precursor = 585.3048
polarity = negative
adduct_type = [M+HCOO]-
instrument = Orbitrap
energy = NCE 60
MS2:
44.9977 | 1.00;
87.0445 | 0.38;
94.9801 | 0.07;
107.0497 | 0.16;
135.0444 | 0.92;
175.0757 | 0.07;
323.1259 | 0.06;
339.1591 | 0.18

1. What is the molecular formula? C32H44O7
2. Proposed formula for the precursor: C33H45O9-
3. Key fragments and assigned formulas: 339.1591 C21H23O4-, 323.1259 C20H19O4-, 175.0757 C11H11O2-, 135.0444 C8H7O2-, 107.0497 C7H7O-, 87.0445 C4H7O2-, 44.9977 CHO2-
4. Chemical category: Steroids and steroid derivatives / Pregnane steroids
5. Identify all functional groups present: ester; ketone; alcohol; steroid-type tetracycle
6. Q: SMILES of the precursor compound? CC(C)C(=O)OCC(=O)C12OC(C3CCCCC3)OC1CC1C3CCC4=CC(=O)C=CC4(C)C3C(O)CC12C
7. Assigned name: Ciclesonide
